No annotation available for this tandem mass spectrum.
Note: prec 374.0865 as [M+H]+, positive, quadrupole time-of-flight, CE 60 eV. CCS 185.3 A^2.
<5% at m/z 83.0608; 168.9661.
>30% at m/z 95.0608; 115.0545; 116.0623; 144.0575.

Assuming [M+H]+, what neutral mass results? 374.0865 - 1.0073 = 373.0792 Da.
Elemental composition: C18H20BrN3O, +0.7 ppm, RDBE 10.
With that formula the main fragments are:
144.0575 C8H6N3+, loss of C10H15BrO
116.0623 C9H8+, loss of C9H13BrN3O
115.0545 C9H7+, loss of C9H14BrN3O
95.0608 C5H7N2+, loss of C13H14BrNO
Fragment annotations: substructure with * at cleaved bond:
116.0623 *c1cccc(C2CC2*)c1
115.0545 *c1cccc(C2CC2*)c1
95.0608 *Cc1nccn1C
Annotated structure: 2-(3-bromophenyl)-N-cyclopropyl-N-[(1-methyl-1H-imidazol-2-yl)methyl]cyclopropane-1-carboxamide (C18H20BrN3O), Cn1ccnc1CN(C(=O)C1CC1c1cccc(Br)c1)C1CC1
